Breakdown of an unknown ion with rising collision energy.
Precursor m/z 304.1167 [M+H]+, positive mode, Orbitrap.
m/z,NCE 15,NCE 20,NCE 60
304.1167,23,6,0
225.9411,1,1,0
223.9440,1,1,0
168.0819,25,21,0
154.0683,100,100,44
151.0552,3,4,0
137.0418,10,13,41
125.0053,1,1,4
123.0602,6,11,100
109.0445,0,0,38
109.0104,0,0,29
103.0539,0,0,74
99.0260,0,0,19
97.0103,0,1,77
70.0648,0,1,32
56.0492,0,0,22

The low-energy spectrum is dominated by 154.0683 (C8H12NS+), the high-energy spectrum by 123.0602 (C8H8F+).
FRAGMENTS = 168.0819 C9H11FNO+, 154.0683 C8H12NS+, 137.0418 C8H9S+, 123.0602 C8H8F+, 109.0445 C7H6F+, 109.0104 C6H5S+, 103.0539 C8H7+, 97.0103 C5H5S+
FORMULA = C17H18FNOS
SMILES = O=C(CCc1ccccc1F)NCC1(c2ccsc2)CC1
